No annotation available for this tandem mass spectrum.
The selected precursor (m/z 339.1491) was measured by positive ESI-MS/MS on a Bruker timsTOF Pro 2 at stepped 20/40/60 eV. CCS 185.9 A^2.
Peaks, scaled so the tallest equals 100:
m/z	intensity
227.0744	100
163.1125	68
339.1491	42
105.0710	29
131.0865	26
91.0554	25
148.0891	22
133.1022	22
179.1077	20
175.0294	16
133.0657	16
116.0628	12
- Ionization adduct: [M+H]+
- Monoisotopic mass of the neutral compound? 338.1413
- Report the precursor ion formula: C15H23N4O3S+
- Fragment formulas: 227.0744 C11H15O3S+, 163.1125 C11H15O+, 133.1022 C10H13+, 131.0865 C10H11+, 105.0710 C8H9+, 91.0554 C7H7+
- Deduce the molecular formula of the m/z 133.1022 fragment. C10H13+
- Anyone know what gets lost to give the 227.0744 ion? C4H8N4
- Which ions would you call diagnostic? 91.0554 = benzyl/tropylium
- Molecular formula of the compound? C15H22N4O3S
- Compute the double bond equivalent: 7
- Detected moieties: methoxy, sulfonamide, benzene ring
- Candidate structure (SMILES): COc1cc(C)c(S(=O)(=O)N(C)Cc2nnc[nH]2)cc1C(C)C
